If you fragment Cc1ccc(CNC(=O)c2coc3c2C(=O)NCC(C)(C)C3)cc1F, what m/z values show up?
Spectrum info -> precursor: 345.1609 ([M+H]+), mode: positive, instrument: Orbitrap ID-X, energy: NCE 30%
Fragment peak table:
pic 206.0815 / 100,
pic 123.0605 / 87,
pic 345.1612 / 7,
pic 223.1083 / 5,
pic 205.0975 / 2
